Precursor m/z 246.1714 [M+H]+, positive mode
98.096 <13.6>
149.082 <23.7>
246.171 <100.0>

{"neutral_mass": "245.1640", "candidate_formulas": "C13H19N5 (+0.3 ppm), C10H20FN5O (-4.3 ppm)", "formula": "C13H19N5", "fragments": "149.082 C7H9N4+, 98.096 C6H12N+", "smiles": "CC1CCNCC1N(C)c1ncnc2[nH]ccc12", "instrument": "Orbitrap ID-X", "collision_energy": "NCE 20%"}
